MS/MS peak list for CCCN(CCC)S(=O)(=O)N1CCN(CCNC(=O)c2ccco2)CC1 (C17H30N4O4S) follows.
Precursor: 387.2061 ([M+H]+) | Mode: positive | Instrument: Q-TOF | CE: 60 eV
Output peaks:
Big peaks: 95.0131 [C5H3O2+]	138.0555 [C7H8NO2+]
Mid-size peaks: 99.0921 [C5H11N2+]
Ion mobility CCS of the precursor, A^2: 196.1
